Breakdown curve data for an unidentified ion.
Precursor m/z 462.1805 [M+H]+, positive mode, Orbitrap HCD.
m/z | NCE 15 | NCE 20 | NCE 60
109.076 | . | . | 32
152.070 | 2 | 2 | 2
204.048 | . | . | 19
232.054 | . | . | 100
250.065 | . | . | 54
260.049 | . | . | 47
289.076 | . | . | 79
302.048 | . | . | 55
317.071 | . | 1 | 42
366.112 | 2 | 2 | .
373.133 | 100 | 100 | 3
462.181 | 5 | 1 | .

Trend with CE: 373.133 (C18H21N4O3S+) dominant early, 232.054 (C11H10N3OS+) dominant late.
Q: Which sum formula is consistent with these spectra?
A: C21H27N5O5S
Q: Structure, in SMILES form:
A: Cc1n[nH]c(C)c1Cc1sc2c(c1C(=O)N1CC(O)CO1)c(=O)n(C)c(=O)n2CC(C)C
Q: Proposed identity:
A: AR-C155858
